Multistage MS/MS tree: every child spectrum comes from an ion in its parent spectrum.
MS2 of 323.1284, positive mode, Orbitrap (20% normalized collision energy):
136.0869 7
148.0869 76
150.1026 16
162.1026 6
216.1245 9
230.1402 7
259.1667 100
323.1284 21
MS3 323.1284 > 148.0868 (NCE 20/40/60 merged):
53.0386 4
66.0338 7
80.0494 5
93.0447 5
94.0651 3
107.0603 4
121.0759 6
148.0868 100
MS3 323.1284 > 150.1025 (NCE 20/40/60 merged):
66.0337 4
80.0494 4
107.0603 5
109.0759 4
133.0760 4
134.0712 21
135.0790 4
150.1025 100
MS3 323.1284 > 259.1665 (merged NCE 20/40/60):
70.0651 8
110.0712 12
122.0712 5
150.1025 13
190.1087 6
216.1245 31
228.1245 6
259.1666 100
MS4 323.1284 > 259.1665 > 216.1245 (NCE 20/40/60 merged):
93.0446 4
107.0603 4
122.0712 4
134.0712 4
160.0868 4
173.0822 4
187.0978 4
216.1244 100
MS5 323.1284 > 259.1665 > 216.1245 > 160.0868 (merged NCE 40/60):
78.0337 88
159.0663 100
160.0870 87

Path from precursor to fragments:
C13H19N6O2S+ -(C5H9N3O2S)-> C8H10N3+
C13H19N6O2S+ -(C5H7N3O2S)-> C8H12N3+
ADDUCT: [M+H]+
FORMULA: C13H18N6O2S
SMILES: Cc1ccc(N2CC(N(C)S(=O)(=O)c3nccn3C)C2)nn1
NAME: N,1-dimethyl-N-[1-(6-methylpyridazin-3-yl)azetidin-3-yl]-1H-imidazole-2-sulfonamide
